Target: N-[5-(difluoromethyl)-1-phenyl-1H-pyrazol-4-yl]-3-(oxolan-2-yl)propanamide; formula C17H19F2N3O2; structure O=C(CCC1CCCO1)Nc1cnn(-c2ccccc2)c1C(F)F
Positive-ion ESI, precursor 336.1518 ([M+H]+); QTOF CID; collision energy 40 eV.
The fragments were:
#	m/z	Intensity
1	278.131	0.05
2	250.098	0.11
3	216.057	0.06
4	210.085	0.17
5	198.067	0.05
6	196.052	0.12
7	190.078	0.53
8	188.083	0.06
9	170.072	0.57
10	143.061	0.07
11	127.076	1.00
12	109.066	0.27
13	85.029	0.89
14	83.050	0.05
15	81.071	0.59
16	81.035	0.10
17	79.055	0.24
18	77.039	0.05
Collision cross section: 180.5
